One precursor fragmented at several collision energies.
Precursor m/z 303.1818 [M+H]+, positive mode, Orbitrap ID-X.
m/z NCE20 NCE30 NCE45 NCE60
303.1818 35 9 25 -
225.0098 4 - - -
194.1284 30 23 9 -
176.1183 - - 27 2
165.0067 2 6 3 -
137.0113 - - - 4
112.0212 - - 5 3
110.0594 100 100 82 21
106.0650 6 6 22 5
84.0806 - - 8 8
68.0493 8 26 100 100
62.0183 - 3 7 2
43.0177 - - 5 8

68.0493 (C4H6N+) becomes the base peak at high energy, while 110.0594 (C6H8NO+) holds that role at low energy.
Question: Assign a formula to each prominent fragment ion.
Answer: 194.1284 C10H16N3O+, 176.1183 C10H14N3+, 110.0594 C6H8NO+, 68.0493 C4H6N+
Question: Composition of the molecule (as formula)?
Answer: C16H22N4O2
Question: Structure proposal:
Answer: Cc1noc(C)c1CN1CCCC(c2nc(C3CC3)no2)C1
